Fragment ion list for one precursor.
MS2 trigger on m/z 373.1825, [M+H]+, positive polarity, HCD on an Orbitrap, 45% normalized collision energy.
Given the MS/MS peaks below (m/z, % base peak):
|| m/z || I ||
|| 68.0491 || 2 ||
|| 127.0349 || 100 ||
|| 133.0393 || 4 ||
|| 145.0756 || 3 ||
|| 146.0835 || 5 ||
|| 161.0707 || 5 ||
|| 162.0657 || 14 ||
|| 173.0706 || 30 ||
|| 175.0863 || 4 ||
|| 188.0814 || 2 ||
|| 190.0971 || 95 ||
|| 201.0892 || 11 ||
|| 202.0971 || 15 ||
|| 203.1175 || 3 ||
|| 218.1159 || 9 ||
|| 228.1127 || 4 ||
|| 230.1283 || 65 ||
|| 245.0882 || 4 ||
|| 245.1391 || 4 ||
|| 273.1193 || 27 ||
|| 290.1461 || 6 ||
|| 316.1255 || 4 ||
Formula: C20H22F2N4O
Name: N-CYCLOPROPYL-6-(3-{[(3,4-DIFLUOROPHENYL)METHYL]AMINO}PYRROLIDIN-1-YL)PYRIDINE-3-CARBOXAMIDE
Smiles: O=C(NC1CC1)c1ccc(N2CCC(NCc3ccc(F)c(F)c3)C2)nc1
